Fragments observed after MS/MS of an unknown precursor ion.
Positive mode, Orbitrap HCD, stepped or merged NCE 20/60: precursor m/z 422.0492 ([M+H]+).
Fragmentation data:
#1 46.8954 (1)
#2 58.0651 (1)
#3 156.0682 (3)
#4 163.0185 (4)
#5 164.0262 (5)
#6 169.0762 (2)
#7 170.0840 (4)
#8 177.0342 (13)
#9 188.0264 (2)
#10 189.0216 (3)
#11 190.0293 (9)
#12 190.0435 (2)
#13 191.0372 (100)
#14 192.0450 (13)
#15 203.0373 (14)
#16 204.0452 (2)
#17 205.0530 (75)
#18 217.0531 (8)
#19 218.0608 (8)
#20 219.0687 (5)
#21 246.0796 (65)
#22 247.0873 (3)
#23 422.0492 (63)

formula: C19H17Cl2N3O2S
groups: aniline nitrogen; sulfonamide; benzene ring; pyridine; piperazine; aryl chloride
smiles: O=S(=O)(c1ccc(Cl)cc1)N1CCN(c2ccnc3cc(Cl)ccc23)CC1
